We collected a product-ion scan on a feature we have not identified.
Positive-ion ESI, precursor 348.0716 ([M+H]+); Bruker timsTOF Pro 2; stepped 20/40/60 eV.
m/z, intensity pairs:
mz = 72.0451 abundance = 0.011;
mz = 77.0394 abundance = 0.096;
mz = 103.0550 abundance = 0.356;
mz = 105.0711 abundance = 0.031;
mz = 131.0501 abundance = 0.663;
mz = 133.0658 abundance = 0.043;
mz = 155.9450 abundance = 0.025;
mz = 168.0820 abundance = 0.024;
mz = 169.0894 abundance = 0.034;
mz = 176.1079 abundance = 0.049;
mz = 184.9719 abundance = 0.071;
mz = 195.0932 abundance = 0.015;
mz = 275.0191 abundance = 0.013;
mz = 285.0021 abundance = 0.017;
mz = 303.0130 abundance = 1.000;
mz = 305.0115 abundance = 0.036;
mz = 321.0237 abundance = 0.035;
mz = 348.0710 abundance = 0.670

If [M+H]+ is correct, the neutral compound is 348.0716 - 1.0073 = 347.0643 Da.
The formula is C16H18BrN3O (+2.9 ppm, RDBE 9).
Diagnostic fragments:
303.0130 C14H12BrN2O+, loss of dimethylamine or ethylamine (C2H7N)
184.9719 C6H6BrN2+, loss of C10H13NO
131.0501 C9H7O+, loss of C7H12BrN3
103.0550 C8H7+, loss of C8H12BrN3O
77.0394 C6H5+, loss of C10H14BrN3O; phenyl
Which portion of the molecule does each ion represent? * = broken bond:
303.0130 *C(=O)c1cccc(CCNc2ncccc2Br)c1
184.9719 *CNc1ncccc1Br
131.0501 *CCc1cccc(C(*)=O)c1
103.0550 *CCc1cccc(*)c1
Correct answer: C(CNc1ncccc1Br)c1cccc(C(=O)N(C)C)c1 with formula C16H18BrN3O
